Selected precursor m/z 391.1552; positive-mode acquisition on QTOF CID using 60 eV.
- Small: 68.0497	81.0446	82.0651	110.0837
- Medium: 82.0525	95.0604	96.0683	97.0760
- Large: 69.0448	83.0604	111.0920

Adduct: [M+H]+
Formula: C17H22N6O3S
Smiles: S(=O)(=O)(c1cnc2onc(CC)c2c1)N1CCN(CC)C(c2ncc[nH]2)C1
